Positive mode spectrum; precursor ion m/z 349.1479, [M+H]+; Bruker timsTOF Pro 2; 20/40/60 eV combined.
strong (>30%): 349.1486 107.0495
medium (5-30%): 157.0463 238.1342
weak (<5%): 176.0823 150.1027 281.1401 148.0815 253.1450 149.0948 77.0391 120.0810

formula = C17H18F2N4O2
smiles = O=C(NCc1ccc(OC(F)F)cc1)c1ccc(N2CCCC2)nn1
